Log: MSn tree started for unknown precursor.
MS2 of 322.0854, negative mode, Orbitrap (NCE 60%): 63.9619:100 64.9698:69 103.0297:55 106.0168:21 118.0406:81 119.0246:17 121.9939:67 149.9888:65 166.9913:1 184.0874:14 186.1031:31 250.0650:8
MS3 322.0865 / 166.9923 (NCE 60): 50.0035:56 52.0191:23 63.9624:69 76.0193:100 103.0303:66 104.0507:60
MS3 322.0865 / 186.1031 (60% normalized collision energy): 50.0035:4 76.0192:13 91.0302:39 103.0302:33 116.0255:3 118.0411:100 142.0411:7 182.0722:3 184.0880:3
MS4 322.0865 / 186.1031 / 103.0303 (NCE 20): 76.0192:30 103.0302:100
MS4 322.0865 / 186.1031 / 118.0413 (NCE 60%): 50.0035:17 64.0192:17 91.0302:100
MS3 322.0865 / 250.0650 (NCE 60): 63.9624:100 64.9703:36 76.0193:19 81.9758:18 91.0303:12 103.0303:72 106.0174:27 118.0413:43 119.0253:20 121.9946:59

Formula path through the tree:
C14H16N3O4S-, minus C8H13NO2 gives C6H3N2O2S-
C14H16N3O4S-, minus C3H4O2 gives C11H12N3O2S-
Ion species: [M-H]-. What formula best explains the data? C14H17N3O4S. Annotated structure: N#Cc1cncc(S(=O)(=O)N(CCC(=O)O)C2CCCC2)c1.
